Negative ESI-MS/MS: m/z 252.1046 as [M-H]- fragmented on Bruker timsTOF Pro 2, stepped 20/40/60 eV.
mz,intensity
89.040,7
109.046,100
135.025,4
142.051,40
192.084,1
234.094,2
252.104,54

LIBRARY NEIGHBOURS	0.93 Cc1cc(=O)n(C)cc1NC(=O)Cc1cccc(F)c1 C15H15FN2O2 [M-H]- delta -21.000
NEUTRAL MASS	253.1114
FORMULA	C13H16FNO3
SMILES	C1COCC1(CO)NC(=O)Cc1cccc(F)c1
